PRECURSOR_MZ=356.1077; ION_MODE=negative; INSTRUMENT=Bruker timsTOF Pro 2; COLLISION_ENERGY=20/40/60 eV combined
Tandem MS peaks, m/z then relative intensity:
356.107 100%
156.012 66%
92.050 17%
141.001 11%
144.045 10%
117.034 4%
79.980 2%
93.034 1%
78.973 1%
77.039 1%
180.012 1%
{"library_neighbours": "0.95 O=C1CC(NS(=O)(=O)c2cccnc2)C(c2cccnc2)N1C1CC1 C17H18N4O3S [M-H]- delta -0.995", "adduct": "[M-H]-", "candidate_formulas": "C18H19N3O3S (+0.7 ppm), C10H20F5N3O3S (+1.2 ppm), C19H12FN7 (+3.2 ppm), C14H18F2N5O2P (-4.6 ppm); 83 CHNOPSFCl formulas within 10 ppm", "formula": "C18H19N3O3S", "fragments": "156.012 C6H6NO2S-, 141.001 C6H5O2S-, 92.050 C6H6N-", "name": "N-[(2S,3R)-1-cyclopropyl-5-oxo-2-(pyridin-3-yl)pyrrolidin-3-yl]benzenesulfonamide", "smiles": "O=C1CC(NS(=O)(=O)c2ccccc2)C(c2cccnc2)N1C1CC1"}
